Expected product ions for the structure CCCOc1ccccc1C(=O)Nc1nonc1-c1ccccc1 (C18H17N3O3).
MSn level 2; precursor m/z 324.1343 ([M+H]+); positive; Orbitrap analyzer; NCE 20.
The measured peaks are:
[163.075]=1.000;
[145.065]=0.033;
[135.080]=0.159;
[133.065]=0.020;
[121.028]=0.098;
[119.049]=0.209;
[107.049]=0.154
